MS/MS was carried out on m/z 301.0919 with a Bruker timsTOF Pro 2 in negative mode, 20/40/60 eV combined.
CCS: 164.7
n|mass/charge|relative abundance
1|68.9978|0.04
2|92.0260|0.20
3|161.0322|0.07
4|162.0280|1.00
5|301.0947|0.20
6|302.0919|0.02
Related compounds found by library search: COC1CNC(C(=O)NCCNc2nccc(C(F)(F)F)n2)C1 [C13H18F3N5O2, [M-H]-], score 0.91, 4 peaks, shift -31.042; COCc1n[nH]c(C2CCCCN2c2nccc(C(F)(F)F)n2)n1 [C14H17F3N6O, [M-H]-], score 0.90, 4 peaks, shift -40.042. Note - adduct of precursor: [M-H]-. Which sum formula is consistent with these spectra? C12H13F3N4O2. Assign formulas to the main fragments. 162.0280 C5H3F3N3-, 161.0322 C6H4F3N2-, 92.0260 C4H2N3-, 68.9978 C3HO2-. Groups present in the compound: imide; pyrimidine; trifluoromethyl. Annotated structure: CC(C)N1C(=O)CC(Nc2nccc(C(F)(F)F)n2)C1=O. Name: 1-(propan-2-yl)-3-{[4-(trifluoromethyl)pyrimidin-2-yl]amino}pyrrolidine-2,5-dione.
